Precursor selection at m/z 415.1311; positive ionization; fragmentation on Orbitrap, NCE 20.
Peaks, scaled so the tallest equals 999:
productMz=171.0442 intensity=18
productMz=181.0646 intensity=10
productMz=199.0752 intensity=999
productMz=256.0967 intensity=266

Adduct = [M+H]+
Candidate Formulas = C22H23FN2OS2 (+0.6 ppm), C19H24FO7P (-1.3 ppm), C21H22N2O5S (-2.7 ppm); 112 CHNOPSFCl formulas within 5 ppm
Formula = C21H22N2O5S
Precursor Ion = C21H23N2O5S+
Fragments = 256.0967 C15H14NO3+, 199.0752 C13H11O2+
Rdbe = 12
Name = nafcillin
Smiles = CCOc1ccc2ccccc2c1C(=O)NC1C(=O)N2C1SC(C)(C)C2C(=O)O
